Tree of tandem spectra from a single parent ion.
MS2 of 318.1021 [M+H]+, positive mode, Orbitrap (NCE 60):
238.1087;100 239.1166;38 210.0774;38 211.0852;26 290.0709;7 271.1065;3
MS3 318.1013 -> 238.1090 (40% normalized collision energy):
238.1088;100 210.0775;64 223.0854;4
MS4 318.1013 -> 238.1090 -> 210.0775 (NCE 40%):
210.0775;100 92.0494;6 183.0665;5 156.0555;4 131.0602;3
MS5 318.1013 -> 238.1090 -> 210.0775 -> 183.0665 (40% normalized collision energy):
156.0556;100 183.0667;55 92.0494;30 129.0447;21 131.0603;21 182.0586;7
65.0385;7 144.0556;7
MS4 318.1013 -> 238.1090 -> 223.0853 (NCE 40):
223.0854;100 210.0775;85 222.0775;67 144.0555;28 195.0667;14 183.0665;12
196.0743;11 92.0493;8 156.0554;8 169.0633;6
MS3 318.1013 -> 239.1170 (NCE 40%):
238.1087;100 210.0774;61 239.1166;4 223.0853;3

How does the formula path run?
C14H16N5O2S+ -(CH4O2S)-> C13H12N5+ -(C2H4)-> C11H8N5+ -(CHN)-> C10H7N4+
C14H16N5O2S+ -(CH4O2S)-> C13H12N5+ -(CH3)-> C12H9N5+
C14H16N5O2S+ -(CH3O2S)-> C13H13N5+
1. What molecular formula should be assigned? C14H15N5O2S
2. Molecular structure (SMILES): CCn1cnc2c(Nc3ccc(S(C)(=O)=O)cc3)ncnc21
